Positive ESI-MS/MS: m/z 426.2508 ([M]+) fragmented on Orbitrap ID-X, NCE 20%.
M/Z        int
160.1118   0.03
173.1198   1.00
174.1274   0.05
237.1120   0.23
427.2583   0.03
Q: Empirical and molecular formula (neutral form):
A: C25H34N2O4
Q: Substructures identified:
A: amide; aniline nitrogen; benzene ring
Q: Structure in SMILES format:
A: CN1CCCc2cc(CCNC(=O)c3cc(OCC)c(OCC)c(OCC)c3)ccc21
